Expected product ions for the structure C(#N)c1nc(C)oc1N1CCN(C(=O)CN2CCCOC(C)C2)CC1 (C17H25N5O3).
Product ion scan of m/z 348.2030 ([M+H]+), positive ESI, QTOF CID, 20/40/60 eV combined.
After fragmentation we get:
m=70.066 i=2 [C4H8N+]
m=84.081 i=24 [C5H10N+]
m=86.097 i=24 [C5H12N+]
m=100.076 i=4 [C5H10NO+]
m=128.107 i=68 [C7H14NO+]
m=205.109 i=4 [C10H13N4O+]
m=348.204 i=100 [C17H26N5O3+]
Collision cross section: 180.4
